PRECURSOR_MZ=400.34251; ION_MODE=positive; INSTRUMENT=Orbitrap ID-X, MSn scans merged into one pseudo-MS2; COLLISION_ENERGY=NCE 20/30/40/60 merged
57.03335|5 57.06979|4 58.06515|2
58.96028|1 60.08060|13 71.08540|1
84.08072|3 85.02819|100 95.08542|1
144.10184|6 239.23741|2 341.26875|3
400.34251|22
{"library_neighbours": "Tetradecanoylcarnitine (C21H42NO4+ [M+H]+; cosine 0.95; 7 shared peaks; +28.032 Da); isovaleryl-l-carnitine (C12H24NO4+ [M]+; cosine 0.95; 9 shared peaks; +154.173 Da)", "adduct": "[M]+", "formula": "C23H46NO4+", "fragments": "341.26875 C20H37O4+; 144.10184 C7H14NO2+; 85.02819 C4H5O2+; 84.08072 C5H10N+; 60.08060 C3H10N+; 57.06979 C4H9+; 57.03335 C3H5O+", "class": "Fatty acid esters", "np_class": "Fatty acids / Fatty esters / Fatty acyl carnitines", "groups": "carboxylic acid; ester; quaternary ammonium; long alkyl chain", "smiles": "CCCCCCCCCCCCCCCC(=O)OC(CC(=O)O)C[N+](C)(C)C", "name": "L-Palmitoylcarnitine"}
